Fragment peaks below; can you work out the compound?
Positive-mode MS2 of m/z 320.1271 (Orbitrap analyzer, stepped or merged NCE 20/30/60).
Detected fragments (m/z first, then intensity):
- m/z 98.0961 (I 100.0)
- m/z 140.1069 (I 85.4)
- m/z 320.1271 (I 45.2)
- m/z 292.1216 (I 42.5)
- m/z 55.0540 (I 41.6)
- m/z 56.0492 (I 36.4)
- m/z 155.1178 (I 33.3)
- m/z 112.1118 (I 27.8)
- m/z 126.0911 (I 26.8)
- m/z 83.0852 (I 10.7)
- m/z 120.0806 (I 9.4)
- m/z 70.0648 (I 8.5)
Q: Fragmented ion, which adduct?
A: [M+H]+
Q: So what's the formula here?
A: C15H18ClN5O
Q: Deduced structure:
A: CC1CCN(C(=O)Cn2nnnc2-c2ccc(Cl)cc2)CC1
Q: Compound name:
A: 1-{[5-(4-chlorophenyl)-1H-tetraazol-1-yl]acetyl}-4-methylpiperidine
